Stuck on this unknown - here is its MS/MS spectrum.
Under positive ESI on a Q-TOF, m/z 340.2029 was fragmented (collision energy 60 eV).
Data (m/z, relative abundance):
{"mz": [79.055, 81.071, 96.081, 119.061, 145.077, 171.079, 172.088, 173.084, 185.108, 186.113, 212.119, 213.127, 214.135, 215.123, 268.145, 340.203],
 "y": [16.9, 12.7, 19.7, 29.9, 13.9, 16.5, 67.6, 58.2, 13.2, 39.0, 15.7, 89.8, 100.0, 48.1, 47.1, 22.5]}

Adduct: [M+H]+
Formula: C20H25N3O2
Groups: amide, alcohol, benzene ring, imidazole
Smiles: O=C(Nc1ccc(-c2ncc3n2CCCC3)cc1)C1CCC(O)CC1
